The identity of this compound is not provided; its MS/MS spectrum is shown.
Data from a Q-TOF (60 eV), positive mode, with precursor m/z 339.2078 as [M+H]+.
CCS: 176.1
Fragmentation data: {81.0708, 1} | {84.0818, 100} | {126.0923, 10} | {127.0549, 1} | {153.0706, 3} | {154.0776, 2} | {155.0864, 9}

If [M+H]+ is correct, the neutral compound is 339.2078 - 1.0073 = 338.2005 Da.
Taking C21H26N2O2 from the 28 candidates at 10 ppm (+3.2 ppm error, RDBE 10).
Diagnostic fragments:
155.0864 C12H11+, loss of C9H16N2O2
126.0923 C7H12NO+, loss of C14H15NO
84.0818 C5H10N+, loss of C16H17NO2; tetrahydropyridinium (piperidine type)
Suggested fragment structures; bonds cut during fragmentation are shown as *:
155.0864 *CCc1cccc2ccccc12
126.0923 *C1CCCCN1C(C)=O
84.0818 *C1CCCCN1*
Output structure c1(CCNC(=O)CC2CCCCN2C(C)=O)cccc2ccccc12, formula C21H26N2O2.
